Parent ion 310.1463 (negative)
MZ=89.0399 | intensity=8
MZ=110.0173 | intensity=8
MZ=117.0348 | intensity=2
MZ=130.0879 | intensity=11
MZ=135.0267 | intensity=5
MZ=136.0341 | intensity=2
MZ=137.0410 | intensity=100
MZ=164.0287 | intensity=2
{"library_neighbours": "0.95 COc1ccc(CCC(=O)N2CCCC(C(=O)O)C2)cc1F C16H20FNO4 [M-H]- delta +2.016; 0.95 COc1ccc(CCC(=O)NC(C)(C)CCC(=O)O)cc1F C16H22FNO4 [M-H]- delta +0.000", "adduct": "[M-H]-", "neutral_mass": "311.1533", "candidate_formulas": "C16H22FNO4 (+0.9 ppm), C17H18FN5 (-3.4 ppm), C12H18FN7O2 (+9.6 ppm); 28 CHNOPSFCl formulas within 10 ppm", "formula": "C16H22FNO4", "groups": "carboxylic acid; amide; methoxy; benzene ring; aryl fluoride", "smiles": "COc1ccc(CCC(=O)NC(C)(C(=O)O)C(C)C)cc1F", "name": "2-[3-(3-fluoro-4-methoxyphenyl)propanamido]-2,3-dimethylbutanoic acid", "instrument": "Bruker timsTOF Pro 2", "collision_energy": "60 eV", "ccs": "175.4"}
